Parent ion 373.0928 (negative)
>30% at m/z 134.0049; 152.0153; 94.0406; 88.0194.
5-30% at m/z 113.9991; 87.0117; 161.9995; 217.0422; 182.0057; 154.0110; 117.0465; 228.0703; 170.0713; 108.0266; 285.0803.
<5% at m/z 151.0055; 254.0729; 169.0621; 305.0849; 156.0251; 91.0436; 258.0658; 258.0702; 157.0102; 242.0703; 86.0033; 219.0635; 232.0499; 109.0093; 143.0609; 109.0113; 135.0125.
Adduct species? [M-H]-
Molecular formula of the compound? C18H13F3N4O2
Functional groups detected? amide, aniline nitrogen, benzene ring, pyrimidine, aryl fluoride
Predicted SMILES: O=C(Nc1cc(F)cc(OC(F)F)c1)c1cccc(Nc2ncccn2)c1
Instrument: Bruker timsTOF Pro 2
Energy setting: 60 eV
CCS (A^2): 190.6
